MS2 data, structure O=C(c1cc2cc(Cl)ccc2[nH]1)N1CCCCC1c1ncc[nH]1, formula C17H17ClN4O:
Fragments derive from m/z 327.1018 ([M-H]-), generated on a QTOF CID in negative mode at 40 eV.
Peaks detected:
(114.034, 6%), (150.011, 100%), (150.104, 2%), (176.082, 7%), (193.017, 29%), (259.065, 2%), (327.101, 9%)
Ion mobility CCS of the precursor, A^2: 176.8
